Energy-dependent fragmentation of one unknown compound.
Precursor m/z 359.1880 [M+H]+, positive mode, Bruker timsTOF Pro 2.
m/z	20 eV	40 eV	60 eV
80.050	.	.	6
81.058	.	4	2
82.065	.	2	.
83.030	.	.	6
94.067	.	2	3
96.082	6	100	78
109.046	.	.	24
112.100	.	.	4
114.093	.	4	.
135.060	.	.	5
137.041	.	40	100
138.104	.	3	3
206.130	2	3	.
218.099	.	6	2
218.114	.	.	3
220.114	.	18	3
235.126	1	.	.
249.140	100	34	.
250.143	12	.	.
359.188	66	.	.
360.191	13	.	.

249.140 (C14H18FN2O+) is most intense at low collision energy but is overtaken by 137.041 (C8H6FO+) at high collision energy.
Question: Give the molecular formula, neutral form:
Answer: C19H23FN4O2
Question: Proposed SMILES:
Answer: Cc1ccc(F)c(C(=O)NC2CCCN(Cc3noc(C4CC4)n3)C2)c1
